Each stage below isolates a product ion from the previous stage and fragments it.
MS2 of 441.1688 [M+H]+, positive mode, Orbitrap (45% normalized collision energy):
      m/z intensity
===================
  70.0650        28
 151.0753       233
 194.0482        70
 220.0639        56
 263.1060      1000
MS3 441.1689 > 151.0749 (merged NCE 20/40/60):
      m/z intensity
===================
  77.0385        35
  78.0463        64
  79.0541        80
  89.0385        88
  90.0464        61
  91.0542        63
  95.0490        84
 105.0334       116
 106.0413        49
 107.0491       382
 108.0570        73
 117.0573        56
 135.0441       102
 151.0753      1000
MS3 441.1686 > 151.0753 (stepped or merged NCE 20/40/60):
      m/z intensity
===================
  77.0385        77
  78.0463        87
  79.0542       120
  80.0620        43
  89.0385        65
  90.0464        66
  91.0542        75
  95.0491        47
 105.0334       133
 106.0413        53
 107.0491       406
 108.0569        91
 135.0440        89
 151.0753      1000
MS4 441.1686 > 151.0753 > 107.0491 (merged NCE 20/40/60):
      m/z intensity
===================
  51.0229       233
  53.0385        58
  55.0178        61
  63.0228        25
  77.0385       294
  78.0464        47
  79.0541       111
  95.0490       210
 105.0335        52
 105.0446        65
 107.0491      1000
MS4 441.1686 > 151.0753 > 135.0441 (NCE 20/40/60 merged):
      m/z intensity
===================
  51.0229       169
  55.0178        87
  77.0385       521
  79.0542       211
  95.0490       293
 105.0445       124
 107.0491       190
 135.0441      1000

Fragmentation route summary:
C23H26ClN4O3+ -(C14H15ClN4O)-> C9H11O2+ -(C2H4O)-> C7H7O+
C23H26ClN4O3+ -(C14H15ClN4O)-> C9H11O2+ -(CH4)-> C8H7O2+
Q: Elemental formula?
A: C23H25ClN4O3
Q: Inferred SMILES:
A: c1cnc(N2CCN(C(=O)Cc3ccc(OC)c(OC)c3)CC2)n1-c1cccc(Cl)c1
